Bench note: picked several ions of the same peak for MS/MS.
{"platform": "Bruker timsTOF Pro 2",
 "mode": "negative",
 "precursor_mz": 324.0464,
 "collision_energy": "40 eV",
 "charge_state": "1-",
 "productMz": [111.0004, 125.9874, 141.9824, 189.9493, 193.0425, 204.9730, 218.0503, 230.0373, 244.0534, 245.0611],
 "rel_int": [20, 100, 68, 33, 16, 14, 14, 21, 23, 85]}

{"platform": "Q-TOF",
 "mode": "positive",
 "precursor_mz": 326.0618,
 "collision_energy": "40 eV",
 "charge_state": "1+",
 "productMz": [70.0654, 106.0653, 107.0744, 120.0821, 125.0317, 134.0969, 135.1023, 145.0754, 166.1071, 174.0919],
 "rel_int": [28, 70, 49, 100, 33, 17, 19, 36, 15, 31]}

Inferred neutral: 325.0537 from 324.0464 as [M-H]-, 325.0545 from 326.0618 as [M+H]+
- Formula: C15H16ClNO3S
- Formula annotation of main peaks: from the [M-H]- precursor, 204.9730 C7H6ClO3S-; 189.9493 C6H3ClO3S-; 125.9874 C6H3ClO-; 111.0004 C6H4Cl-
- Molecular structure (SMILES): COc1cc(S(=O)(=O)Nc2ccc(C)cc2C)ccc1Cl
